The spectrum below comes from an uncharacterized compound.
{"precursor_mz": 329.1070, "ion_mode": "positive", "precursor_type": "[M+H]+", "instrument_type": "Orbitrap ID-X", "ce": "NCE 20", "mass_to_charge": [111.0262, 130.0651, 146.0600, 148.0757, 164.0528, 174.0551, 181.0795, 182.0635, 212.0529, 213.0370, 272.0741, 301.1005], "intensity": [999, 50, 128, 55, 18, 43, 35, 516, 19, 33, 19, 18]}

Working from [M+H]+: M = 329.1070 - 1.0073 = 328.0997 Da.
For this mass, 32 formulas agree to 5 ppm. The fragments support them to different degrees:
C8H18ClFN8OS +0.1 ppm, 99%
C16H16N4O2S +1.0 ppm, 100%
C11H17ClN8S +3.6 ppm, 99%
Coverage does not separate C16H16N4O2S from C11H17ClN8S; the formula is C16H16N4O2S (+1.0 ppm, RDBE 11).
Can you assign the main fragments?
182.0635 C9H12NOS+, loss of C7H5N3O
111.0262 C6H7S+, loss of C10H10N4O2
Each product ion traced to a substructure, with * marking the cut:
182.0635 *CCC(=O)NCCc1cccs1
111.0262 *CCc1cccs1
Candidate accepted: C(CC(=O)NCCc1cccs1)n1nnc2ccccc2c1=O, C16H16N4O2S.
